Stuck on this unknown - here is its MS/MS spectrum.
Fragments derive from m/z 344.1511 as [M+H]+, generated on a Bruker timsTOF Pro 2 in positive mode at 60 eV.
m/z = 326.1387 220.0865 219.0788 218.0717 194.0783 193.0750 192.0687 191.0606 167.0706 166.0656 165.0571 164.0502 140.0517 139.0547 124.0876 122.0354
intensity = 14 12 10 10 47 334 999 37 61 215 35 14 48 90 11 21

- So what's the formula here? C20H17N5O
- Deduced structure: N#Cc1ccc(Nc2cccc(C(=O)Nc3cc4n(n3)CCC4)c2)cc1
